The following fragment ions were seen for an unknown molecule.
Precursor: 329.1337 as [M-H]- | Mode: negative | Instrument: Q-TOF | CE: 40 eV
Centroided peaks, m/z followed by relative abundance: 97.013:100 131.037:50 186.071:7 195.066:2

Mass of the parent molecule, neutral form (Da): 330.1402. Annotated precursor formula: C18H21N2O2S-. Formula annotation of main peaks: 131.037 C8H5NO-, 97.013 C5H5S-. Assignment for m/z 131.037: C8H5NO-. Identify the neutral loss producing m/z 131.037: C10H16NOS. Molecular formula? C18H22N2O2S. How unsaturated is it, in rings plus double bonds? 9. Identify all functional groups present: amide, alcohol, tertiary amine, benzene ring, piperidine, thiophene. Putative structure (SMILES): C1(O)CCN(Cc2ccccc2NC(=O)c2cscc2C)CC1.
